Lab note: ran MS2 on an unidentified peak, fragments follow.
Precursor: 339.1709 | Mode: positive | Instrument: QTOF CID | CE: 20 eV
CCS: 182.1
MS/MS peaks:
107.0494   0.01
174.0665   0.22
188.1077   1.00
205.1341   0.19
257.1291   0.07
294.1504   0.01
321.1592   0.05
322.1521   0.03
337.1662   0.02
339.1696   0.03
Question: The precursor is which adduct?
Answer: [M+H]+
Question: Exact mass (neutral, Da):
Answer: 338.1630
Question: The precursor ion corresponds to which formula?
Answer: C20H23N2O3+
Question: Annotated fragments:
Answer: 321.1592 C20H21N2O2+; 257.1291 C15H17N2O2+; 205.1341 C12H17N2O+; 188.1077 C12H14NO+
Question: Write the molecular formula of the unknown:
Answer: C20H22N2O3
Question: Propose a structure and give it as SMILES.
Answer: O=C(Cc1ccccc1O)NCc1cccc(NC(=O)C2CCC2)c1
